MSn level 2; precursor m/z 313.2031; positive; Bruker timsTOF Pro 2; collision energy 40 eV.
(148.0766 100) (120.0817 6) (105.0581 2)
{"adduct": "[M+H]+", "formula": "C18H24N4O", "smiles": "CN(C)c1ccc(C(=O)N2CCCC(c3nccn3C)C2)cc1"}
